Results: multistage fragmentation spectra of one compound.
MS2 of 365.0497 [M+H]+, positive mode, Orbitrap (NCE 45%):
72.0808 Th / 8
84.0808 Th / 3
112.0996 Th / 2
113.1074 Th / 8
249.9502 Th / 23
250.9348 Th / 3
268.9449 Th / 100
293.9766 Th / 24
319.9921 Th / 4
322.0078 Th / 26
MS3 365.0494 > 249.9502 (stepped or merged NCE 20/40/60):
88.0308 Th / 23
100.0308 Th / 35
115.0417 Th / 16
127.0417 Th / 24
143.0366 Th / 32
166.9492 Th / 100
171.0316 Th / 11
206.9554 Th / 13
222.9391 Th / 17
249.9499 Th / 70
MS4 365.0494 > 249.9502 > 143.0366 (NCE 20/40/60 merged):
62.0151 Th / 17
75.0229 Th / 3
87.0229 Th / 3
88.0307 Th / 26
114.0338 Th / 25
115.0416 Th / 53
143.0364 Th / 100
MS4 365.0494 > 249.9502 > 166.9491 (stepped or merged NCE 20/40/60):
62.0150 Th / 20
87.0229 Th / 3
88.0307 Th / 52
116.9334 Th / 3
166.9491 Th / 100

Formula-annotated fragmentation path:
C16H18BrN2O3+ -(C6H13NO)-> C10H5BrNO2+ -(CBrO)-> C9H5NO+
- What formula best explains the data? C16H17BrN2O3
- Please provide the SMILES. CCN1CCN(C(=O)c2cc3cc(Br)ccc3oc2=O)CC1
